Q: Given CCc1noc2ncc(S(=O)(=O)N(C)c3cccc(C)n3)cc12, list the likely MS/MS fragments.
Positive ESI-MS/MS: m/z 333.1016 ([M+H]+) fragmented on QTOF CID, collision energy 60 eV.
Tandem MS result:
Big peaks, 30-100%: [93.0576 [C6H7N+] 94.0652 [C6H8N+] 121.0764 [C7H9N2+]]
Mid-size peaks, 5-30%: [66.0465 92.0497 [C6H6N+]]
Small peaks, 0-5%: [65.0391 78.0342 [C5H4N+] 80.0498 [C5H6N+]]
CCS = 176.9
